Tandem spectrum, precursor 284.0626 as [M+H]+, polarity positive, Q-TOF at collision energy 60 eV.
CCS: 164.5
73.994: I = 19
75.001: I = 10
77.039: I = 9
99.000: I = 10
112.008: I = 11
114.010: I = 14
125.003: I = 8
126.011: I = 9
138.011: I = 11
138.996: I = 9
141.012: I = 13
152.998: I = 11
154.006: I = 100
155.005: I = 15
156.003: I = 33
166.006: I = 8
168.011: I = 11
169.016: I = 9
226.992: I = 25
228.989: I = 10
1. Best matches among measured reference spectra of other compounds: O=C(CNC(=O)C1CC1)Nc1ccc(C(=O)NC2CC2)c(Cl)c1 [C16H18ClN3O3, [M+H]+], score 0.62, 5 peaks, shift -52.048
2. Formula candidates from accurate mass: C7H11F2N5O3S (+0.9 ppm), C12H14ClN3OS (+2.5 ppm), C10H16ClFNO3P (+4.5 ppm); 40 CHNOPSFCl formulas within 10 ppm
3. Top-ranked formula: C12H14ClN3OS
4. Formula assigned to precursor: C12H15ClN3OS+
5. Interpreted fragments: 226.992 C8H6ClN3OS+; 112.008 C6H5Cl+; 99.000 C5H4Cl+; 77.039 C6H5+
6. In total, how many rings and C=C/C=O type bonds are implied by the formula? 7
7. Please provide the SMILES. CCCSc1nc(-c2cc(Cl)ccc2OC)n[nH]1
8. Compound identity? 3-(5-chloro-2-methoxyphenyl)-5-(propylsulfanyl)-1H-1,2,4-triazole
